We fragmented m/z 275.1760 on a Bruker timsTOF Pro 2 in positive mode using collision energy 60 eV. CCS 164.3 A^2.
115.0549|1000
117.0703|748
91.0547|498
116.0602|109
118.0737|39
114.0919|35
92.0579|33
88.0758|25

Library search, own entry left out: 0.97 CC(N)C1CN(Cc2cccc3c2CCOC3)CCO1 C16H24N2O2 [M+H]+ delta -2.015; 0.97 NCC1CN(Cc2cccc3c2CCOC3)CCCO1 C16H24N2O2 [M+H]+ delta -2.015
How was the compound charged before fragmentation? [M+H]+
Formulas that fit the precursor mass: C9H22N8S (-0.3 ppm), C16H22N2O2 (+2.2 ppm), C15H27ClO2 (-4.5 ppm); 8 CHNOPSFCl formulas within 10 ppm
Q: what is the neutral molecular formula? C16H22N2O2
Do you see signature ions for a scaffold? 91.0547 = benzyl/tropylium
Output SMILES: CN1CCOC(CNC(=O)C2Cc3ccccc3C2)C1
